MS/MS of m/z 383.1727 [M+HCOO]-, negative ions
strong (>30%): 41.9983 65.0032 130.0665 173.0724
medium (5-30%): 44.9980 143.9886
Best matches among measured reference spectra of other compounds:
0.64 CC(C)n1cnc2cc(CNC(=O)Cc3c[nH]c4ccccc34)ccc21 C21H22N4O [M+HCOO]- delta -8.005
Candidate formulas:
C19H22N4O2 (+0.7 ppm), C11H23F5N4O2 (+1.1 ppm), C16H31FO2S2 (-1.3 ppm), C17H27N2O3P (-4.2 ppm); 20 CHNOPSFCl formulas within 5 ppm
State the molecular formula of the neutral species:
C19H22N4O2
Exercise: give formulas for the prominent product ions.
173.0724 C10H9N2O-, 130.0665 C9H8N-, 65.0032 C4HO-, 41.9983 CNO-
Loss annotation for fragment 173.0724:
C10H14N2O3
Instrument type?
Orbitrap ID-X
CE:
NCE 60%
